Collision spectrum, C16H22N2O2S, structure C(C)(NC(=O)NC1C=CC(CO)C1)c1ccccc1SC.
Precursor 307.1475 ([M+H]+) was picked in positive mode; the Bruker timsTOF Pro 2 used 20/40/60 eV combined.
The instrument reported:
77.040,3 C6H5+
79.056,4 C6H7+
91.055,6 C7H7+
103.055,4 C8H7+
104.063,5 C8H8+
135.027,27 C8H7S+
136.035,84 C8H8S+
151.058,100 C9H11S+
